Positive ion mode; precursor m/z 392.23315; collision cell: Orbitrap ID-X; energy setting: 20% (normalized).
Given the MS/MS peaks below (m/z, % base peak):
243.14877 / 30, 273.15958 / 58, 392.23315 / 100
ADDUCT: [M+H]+
CANDIDATE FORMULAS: C24H29N3O2 (-0.3 ppm), C16H31ClFN7O (-1.0 ppm), C19H30ClN7 (+1.9 ppm), C18H35Cl2N5 (-2.8 ppm); 24 CHNOPSFCl formulas within 5 ppm
FORMULA: C24H29N3O2
FRAGMENTS: 273.15958 C16H21N2O2+, 243.14877 C15H19N2O+
GROUPS: amide; tertiary amine; benzene ring; piperidine
SMILES: Cc1cc(C)cc(NC(=O)CN2CCC(C(=O)N3CCc4ccccc43)CC2)c1
